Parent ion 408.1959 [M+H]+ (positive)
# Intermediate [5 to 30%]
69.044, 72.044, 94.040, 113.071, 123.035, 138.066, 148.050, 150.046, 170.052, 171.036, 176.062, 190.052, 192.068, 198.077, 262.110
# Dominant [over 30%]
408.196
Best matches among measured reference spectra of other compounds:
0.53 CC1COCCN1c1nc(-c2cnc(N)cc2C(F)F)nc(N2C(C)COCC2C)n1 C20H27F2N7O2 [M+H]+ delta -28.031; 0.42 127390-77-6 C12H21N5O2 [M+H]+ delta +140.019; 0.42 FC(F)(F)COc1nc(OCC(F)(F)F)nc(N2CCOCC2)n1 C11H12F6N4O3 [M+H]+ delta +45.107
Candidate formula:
C18H23F2N7O2
What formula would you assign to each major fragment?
148.050 C7H6N3O+; 123.035 C6H4FN2+; 72.044 C3H6NO+
Mass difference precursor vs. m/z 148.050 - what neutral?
C11H18F2N4O
Translate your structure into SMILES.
CC1COCCN1c1nc(-c2cnc(N)cc2C(F)F)nc(N2CCOCC2)n1
Which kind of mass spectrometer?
Orbitrap ID-X
Collision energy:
stepped or merged NCE 20/60/75
